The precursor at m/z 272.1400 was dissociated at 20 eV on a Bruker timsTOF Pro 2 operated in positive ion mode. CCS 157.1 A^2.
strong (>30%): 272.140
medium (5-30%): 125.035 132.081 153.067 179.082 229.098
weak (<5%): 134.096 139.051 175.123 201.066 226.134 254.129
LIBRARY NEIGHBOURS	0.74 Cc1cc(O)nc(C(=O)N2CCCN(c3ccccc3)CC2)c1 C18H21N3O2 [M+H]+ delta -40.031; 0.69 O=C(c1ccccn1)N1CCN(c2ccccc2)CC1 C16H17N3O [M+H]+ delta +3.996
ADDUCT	[M+H]+
NEUTRAL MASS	271.1321
FORMULA	C15H17N3O2
SMILES	O=C(c1ccon1)N1CCCN(c2ccccc2)CC1
